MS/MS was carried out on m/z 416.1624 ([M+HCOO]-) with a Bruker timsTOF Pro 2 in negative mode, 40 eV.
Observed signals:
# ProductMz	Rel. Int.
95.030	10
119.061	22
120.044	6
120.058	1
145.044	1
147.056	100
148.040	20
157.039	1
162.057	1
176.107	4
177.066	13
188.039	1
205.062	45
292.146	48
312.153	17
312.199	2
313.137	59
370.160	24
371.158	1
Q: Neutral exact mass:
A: 371.1645
Q: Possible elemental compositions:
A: C18H24F3N3S (-0.3 ppm), C20H22FN3O3 (-0.9 ppm), C22H26ClNO2 (-2.7 ppm), C20H25ClF3N (+3.9 ppm), C15H28F2NO5P (-8.4 ppm); 72 CHNOPSFCl formulas within 10 ppm
Q: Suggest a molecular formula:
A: C20H22FN3O3
Q: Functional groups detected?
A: amide, urea, benzene ring, pyrrolidine, aryl fluoride
Q: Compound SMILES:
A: NC(=O)COc1cccc(CNC(=O)N2CCCC2c2cccc(F)c2)c1
